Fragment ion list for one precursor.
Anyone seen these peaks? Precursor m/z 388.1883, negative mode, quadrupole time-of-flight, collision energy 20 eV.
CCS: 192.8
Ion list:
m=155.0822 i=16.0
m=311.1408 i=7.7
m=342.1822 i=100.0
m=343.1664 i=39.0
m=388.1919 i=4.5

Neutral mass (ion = [M+HCOO]-): 388.1883 - 44.9982 = 343.1901 Da.
Of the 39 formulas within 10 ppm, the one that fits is C19H25N3O3 (+1.5 ppm, RDBE 9).
Major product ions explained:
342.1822 C19H24N3O3-, loss of formic acid from the adduct (CH2O2)
311.1408 C18H19N2O3-, loss of C2H7NO2
155.0822 C7H11N2O2-, loss of C13H15NO3
Fragment-to-structure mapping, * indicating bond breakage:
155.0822 *NCCCN1C(=O)CCC1=O
Output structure O=C(NCCCN1C(=O)CCC1=O)NC1CCCCc2ccccc21, formula C19H25N3O3.
